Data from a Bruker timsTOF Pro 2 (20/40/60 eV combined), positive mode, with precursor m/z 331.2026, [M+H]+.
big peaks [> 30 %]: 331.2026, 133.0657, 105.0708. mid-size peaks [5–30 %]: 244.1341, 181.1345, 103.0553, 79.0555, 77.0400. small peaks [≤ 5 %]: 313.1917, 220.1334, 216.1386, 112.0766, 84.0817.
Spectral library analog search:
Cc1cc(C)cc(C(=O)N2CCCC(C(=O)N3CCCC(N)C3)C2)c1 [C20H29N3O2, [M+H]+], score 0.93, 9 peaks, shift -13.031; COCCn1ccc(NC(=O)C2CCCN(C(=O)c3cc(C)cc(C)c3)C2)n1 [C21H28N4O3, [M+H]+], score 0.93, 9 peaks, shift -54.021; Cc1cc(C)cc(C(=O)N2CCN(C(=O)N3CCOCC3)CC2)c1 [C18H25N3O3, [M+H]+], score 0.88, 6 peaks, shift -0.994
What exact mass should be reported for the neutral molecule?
330.1943
Candidate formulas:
C12H26N8OS (+0.9 ppm), C17H31O4P (-2.0 ppm), C9H27FN8O2S (-2.6 ppm), C19H26N2O3 (+3.0 ppm), C15H30F3O2P (+5.4 ppm); 25 CHNOPSFCl formulas within 10 ppm
Elemental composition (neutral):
C19H26N2O3
Substructures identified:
amide, alcohol, benzene ring, piperidine
Connectivity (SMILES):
OC1CC(NC(=O)C2CCCN(C(=O)c3cc(C)cc(C)c3)C2)C1
